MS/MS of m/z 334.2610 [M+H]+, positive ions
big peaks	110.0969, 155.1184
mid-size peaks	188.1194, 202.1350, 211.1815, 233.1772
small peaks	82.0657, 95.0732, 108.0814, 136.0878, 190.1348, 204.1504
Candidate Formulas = C15H32FN5O2 (-0.8 ppm), C18H31N5O (+2.6 ppm), C17H35NO5 (+6.6 ppm); 7 CHNOPSFCl formulas within 10 ppm
Formula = C18H31N5O
Smiles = Cc1cnc(C)c(NCC2CCN(CC(=O)NC(C)(C)C)CC2)n1
Instrument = Bruker timsTOF Pro 2
Collision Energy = 40 eV
Ccs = 188.2
